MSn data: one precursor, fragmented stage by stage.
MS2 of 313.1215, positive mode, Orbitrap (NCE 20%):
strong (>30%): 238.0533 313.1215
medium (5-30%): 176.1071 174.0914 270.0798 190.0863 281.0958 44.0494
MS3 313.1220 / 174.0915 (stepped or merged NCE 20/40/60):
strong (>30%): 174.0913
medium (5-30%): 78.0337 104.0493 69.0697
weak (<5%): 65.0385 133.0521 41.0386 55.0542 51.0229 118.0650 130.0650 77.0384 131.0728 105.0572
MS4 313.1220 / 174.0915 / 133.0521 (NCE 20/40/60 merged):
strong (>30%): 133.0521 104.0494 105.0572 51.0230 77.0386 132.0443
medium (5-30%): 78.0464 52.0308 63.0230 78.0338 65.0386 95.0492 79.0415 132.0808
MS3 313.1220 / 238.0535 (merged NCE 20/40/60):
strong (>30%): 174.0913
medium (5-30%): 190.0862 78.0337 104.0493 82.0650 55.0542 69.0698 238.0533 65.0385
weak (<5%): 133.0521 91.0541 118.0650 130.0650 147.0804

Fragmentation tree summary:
C14H21N2O4S+, minus C3H9NO3S gives C11H12NO+, minus C3H5 gives C8H7NO+
C14H21N2O4S+, minus C3H9NO gives C11H12NO3S+
Question: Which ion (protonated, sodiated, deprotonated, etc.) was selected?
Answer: [M+H]+
Question: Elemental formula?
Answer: C14H20N2O4S
Question: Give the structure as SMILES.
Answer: COCCNS(=O)(=O)c1ccc(N2CCCCC2=O)cc1
Question: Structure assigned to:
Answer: N-(2-methoxyethyl)-4-(2-oxo-1-piperidinyl)benzenesulfonamide
